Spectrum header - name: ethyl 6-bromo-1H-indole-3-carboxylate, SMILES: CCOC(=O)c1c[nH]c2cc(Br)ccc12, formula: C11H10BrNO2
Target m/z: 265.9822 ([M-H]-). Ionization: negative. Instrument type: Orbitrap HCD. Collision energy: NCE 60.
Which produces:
mz = [78.9183, 192.9525, 193.9603, 219.9395, 237.9501];
rel = [100.0, 6.8, 56.8, 2.9, 3.2];
